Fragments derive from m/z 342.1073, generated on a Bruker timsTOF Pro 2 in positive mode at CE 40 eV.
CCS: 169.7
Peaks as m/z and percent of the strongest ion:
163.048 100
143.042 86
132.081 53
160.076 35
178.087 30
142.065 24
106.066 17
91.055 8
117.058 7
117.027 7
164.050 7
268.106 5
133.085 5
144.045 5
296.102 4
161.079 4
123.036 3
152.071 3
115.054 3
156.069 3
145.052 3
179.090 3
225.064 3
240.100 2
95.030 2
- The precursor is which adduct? [M+H]+
- neutral_monoisotopic_mass: 341.0987
- Precursor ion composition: C15H15F3N3O3+
- Which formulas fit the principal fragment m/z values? 178.087 C10H12NO2+; 163.048 C6H6F3N2+; 160.076 C10H10NO+; 143.042 C6H5F2N2+; 132.081 C9H10N+
- Note: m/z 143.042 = C6H5F2N2+
- Identify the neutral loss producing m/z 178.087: C5H3F3N2O
- Which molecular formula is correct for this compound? C15H14F3N3O3
- Hydrogen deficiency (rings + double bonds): 9
- Detected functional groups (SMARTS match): carboxylic acid, amide, benzene ring, pyrazole, trifluoromethyl
- Identify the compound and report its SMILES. CC(C(=O)Nc1cccc(CC(=O)O)c1)n1ccc(C(F)(F)F)n1
